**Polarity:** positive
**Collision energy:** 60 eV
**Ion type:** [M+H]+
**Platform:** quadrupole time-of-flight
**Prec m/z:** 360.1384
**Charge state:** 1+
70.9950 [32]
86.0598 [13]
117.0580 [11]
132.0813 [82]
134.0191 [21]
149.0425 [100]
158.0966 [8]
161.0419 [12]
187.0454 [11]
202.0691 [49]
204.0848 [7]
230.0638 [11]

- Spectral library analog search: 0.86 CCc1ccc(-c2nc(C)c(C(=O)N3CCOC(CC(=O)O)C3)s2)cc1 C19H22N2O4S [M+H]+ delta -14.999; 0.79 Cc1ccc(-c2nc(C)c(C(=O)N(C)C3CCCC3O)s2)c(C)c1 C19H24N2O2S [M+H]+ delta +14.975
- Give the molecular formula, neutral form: C18H21N3O3S
- Connectivity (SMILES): Cc1ccc(-c2nc(C)c(C(=O)N3CCOC(C(N)=O)C3)s2)c(C)c1
